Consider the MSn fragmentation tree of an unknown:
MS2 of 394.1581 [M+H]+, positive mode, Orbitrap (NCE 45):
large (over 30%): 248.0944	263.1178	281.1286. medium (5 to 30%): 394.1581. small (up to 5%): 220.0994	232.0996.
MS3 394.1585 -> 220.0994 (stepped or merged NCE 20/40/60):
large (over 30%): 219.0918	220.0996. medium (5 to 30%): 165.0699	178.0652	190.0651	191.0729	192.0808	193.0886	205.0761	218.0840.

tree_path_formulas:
C22H24N3O2S+ -(C7H12NO2S)-> C15H12N2+
FORMULA: C22H23N3O2S
SMILES: COc1cccc(Nc2cc(C(=O)N3CCSCC3)nc3ccc(C)cc23)c1
NAME: N-(3-METHOXYPHENYL)-6-METHYL-2-(THIOMORPHOLINE-4-CARBONYL)QUINOLIN-4-AMINE
